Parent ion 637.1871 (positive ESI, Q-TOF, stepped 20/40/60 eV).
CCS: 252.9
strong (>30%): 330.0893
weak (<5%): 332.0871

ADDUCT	[2M+Na]+
FORMULA	C14H17N3O3S
PRECURSOR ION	C28H34N6NaO6S2+
